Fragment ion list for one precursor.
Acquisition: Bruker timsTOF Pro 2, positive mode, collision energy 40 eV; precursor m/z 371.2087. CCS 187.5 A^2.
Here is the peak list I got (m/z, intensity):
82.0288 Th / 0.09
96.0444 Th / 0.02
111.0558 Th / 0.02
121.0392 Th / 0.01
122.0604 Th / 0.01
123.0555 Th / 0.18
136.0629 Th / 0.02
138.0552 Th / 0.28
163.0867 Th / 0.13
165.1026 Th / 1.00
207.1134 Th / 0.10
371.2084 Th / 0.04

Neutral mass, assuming [M+H]+: 371.2087 - 1.0073 = 370.2014 Da.
Exam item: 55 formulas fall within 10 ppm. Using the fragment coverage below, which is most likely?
C17H27FN4O4 -0.6 ppm, 99%
C18H31N2O4P -1.9 ppm, 99%
C20H26N4O3 +2.5 ppm, 99%
Candidate C20H26N4O3 preferred (+2.5 ppm, RDBE 10); candidates such as C17H27FN4O4 achieve the same coverage only with more heteroatom kinds.
Working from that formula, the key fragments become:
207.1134 C11H15N2O2+, loss of C9H12N2O
165.1026 C9H13N2O+, loss of C11H14N2O2
163.0867 C9H11N2O+, loss of C11H16N2O2
138.0552 C7H8NO2+, loss of C13H19N3O
123.0555 C6H7N2O+, loss of C14H20N2O2
82.0288 C4H4NO+, loss of C16H23N3O2
This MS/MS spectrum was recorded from CCc1onc(C)c1C(=O)N1CCC(Oc2cccnc2N2CCCC2)C1, which has the formula C20H26N4O3.
